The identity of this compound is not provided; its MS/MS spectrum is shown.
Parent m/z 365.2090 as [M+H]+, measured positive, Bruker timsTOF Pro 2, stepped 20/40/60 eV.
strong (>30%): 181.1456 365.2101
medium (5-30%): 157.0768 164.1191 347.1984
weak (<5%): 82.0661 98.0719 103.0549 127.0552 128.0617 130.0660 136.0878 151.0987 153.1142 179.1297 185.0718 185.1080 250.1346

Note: [M+H]+ assumed; M = 365.2090 - 1.0073 = 364.2017 Da.
Considering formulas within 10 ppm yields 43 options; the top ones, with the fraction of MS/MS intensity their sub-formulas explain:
C20H24N6O +1.5 ppm, 100%
C17H25FN6O2 -1.6 ppm, 98%
C18H29N4O2P -3.0 ppm, 98%
Chosen: C20H24N6O. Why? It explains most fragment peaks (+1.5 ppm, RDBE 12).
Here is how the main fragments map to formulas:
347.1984 C20H23N6+, loss of water (H2O)
181.1456 C9H17N4+, loss of C11H8N2O
164.1191 C9H14N3+, loss of C11H11N3O
157.0768 C10H9N2+, loss of C10H16N4O
136.0878 C7H10N3+, loss of C13H15N3O
Portions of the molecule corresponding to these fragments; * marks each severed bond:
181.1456 *N1CCC(c2nncn2CC)CC1
164.1191 *CCC(CC*)c1nncn1CC
157.0768 *Cc1ccc(-n2cccn2)cc1
Structure: CCn1cnnc1C1CCN(C(=O)Cc2ccc(-n3cccn3)cc2)CC1 (C20H24N6O).
